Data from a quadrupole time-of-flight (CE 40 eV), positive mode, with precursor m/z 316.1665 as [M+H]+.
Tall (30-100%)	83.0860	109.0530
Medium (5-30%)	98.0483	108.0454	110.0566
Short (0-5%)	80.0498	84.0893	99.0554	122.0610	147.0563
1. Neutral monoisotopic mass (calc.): 315.1583
2. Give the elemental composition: C17H21N3O3
3. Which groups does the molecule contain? amide, benzene ring
4. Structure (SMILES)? N(C(=O)C1CCCCC1)c1ccc(OCc2nnc(C)o2)cc1
5. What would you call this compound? N-{4-[(5-methyl-1,3,4-oxadiazol-2-yl)methoxy]phenyl}cyclohexanecarboxamide
